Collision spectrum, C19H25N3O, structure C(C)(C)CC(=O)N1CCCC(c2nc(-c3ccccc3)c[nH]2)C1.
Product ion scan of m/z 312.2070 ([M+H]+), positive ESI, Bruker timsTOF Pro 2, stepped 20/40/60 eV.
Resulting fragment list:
118.0658,10 "C8H8N+"|158.0838,7 "C10H10N2+"|159.0920,14 "C10H11N2+"
171.0923,25 "C11H11N2+"|199.1235,24 "C13H15N2+"|211.1233,7 "C14H15N2+"
228.1501,39 "C14H18N3+"|312.2081,100 "C19H26N3O+"
Ion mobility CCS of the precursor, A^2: 178.2
